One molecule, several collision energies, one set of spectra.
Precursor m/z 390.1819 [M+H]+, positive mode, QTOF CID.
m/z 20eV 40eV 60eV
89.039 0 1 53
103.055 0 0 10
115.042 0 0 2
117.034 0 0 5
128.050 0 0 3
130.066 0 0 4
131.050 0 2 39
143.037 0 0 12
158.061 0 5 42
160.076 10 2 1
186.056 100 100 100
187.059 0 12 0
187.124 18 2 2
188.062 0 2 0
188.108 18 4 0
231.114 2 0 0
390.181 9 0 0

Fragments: 188.108 C12H14NO+, 187.124 C12H15N2+, 186.056 C11H8NO2+, 160.076 C10H10NO+, 158.061 C10H8NO+, 143.037 C9H5NO+, 131.050 C9H7O+, 103.055 C8H7+
Formula: C23H23N3O3
Smiles: Cn1cc(C(=O)NC(CN2CCCC2=O)c2ccccc2)c2ccccc2c1=O
